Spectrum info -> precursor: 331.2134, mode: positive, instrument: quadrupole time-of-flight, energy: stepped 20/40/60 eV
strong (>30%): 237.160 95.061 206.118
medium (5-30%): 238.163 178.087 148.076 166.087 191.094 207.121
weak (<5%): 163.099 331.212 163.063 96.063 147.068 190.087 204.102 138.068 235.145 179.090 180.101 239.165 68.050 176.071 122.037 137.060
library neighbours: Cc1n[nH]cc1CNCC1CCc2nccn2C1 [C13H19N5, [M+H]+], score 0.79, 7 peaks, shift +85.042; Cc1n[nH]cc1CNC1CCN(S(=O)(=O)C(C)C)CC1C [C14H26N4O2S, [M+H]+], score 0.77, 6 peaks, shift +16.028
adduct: [M+H]+
neutral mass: 330.2056
formula: C18H26N4O2
fragments: 237.160 C13H21N2O2+; 206.118 C12H16NO2+; 178.087 C10H12NO2+; 148.076 C9H10NO+; 95.061 C5H7N2+
smiles: COc1cc(OC)cc(N2CCC(N(C)Cc3c[nH]nc3C)C2)c1
